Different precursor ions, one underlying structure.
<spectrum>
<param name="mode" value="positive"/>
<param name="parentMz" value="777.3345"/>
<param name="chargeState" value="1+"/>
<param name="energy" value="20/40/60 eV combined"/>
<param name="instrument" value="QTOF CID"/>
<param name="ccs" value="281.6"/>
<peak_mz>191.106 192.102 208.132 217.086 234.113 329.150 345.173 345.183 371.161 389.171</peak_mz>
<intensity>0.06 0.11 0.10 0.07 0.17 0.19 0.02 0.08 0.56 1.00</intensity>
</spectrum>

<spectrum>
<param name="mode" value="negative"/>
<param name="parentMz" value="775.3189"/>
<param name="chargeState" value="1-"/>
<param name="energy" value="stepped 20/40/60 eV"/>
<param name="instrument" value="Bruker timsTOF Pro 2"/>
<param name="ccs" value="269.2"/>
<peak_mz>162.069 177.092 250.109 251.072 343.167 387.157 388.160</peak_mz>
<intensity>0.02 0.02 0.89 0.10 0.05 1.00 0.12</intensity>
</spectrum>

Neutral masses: 388.1636 from 777.3345 as [2M+H]+, 388.1631 from 775.3189 as [2M-H]-.
{"formula": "C20H24N2O6", "fragments": "from the [2M+H]+ precursor, 389.171 C20H25N2O6+; 371.161 C20H23N2O5+; 329.150 C18H21N2O4+; 234.113 C13H16NO3+; 192.102 C11H14NO2+", "smiles": "COc1cc2c(cc1OC)C(CC(=O)O)N(C(=O)Cc1c(C)noc1C)CC2"}
